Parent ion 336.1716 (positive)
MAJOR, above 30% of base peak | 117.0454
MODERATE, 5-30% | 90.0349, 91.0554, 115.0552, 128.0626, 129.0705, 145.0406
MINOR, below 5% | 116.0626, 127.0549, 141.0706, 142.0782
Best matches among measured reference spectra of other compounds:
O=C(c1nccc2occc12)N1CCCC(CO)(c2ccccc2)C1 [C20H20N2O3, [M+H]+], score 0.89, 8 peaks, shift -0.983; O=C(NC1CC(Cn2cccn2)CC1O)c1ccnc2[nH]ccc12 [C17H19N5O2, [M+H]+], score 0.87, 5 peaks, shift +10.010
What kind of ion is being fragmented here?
[M+H]+
Give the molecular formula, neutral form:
C20H21N3O2
Exercise: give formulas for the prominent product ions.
145.0406 C8H5N2O+, 142.0782 C11H10+, 129.0705 C10H9+, 128.0626 C10H8+, 117.0454 C7H5N2+, 115.0552 C9H7+, 91.0554 C7H7+
Which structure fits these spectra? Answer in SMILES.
O=C(NCC1(CO)CC(c2ccccc2)C1)c1cc2cccn2cn1
Which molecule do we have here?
N-{[1-(hydroxymethyl)-3-phenylcyclobutyl]methyl}pyrrolo[1,2-c]pyrimidine-3-carboxamide
MS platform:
Bruker timsTOF Pro 2
Which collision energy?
60 eV
Collision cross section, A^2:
185.8
